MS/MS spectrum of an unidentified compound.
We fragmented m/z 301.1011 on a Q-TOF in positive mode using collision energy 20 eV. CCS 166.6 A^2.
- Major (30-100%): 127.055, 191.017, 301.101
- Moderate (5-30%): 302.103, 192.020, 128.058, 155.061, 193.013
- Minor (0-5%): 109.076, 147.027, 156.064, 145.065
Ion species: [M+H]+. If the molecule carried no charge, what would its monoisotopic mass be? 300.0932. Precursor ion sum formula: C16H17N2O2S+. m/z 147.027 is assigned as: C9H7S+. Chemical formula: C16H16N2O2S. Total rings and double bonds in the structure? 10. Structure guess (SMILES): Cc1nn(S(=O)(=O)c2ccc3ccccc3c2)c(C)c1C.
